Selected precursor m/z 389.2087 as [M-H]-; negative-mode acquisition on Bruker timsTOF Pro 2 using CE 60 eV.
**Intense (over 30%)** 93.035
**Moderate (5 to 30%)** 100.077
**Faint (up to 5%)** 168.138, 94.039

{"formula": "C21H30N2O5", "precursor_ion": "C21H29N2O5-", "smiles": "CC(C)(C)C(=O)N1CCC(C(=O)NC(C)(COc2ccccc2)C(=O)O)CC1"}
